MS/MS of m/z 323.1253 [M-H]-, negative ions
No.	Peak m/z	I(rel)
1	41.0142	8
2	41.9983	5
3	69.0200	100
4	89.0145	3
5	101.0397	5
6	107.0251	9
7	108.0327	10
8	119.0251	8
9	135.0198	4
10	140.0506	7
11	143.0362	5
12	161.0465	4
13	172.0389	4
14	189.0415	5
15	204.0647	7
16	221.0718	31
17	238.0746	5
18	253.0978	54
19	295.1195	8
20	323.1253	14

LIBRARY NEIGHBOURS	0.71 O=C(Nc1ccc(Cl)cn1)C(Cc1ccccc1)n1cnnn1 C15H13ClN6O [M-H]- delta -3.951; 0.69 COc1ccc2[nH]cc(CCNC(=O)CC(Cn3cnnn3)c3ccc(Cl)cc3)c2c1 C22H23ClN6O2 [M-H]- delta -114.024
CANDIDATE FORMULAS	C11H17ClN10 (-0.1 ppm), C16H16N6O2 (-2.8 ppm), C13H25FN2O2S2 (-4.8 ppm); 27 CHNOPSFCl formulas within 5 ppm
FORMULA	C16H16N6O2
PRECURSOR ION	C16H15N6O2-
SMILES	COc1ncccc1NC(=O)C(Cc1ccccc1)n1cnnn1
INSTRUMENT	Orbitrap ID-X, MSn scans merged into one pseudo-MS2
COLLISION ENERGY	stepped or merged NCE 15/20/40/60
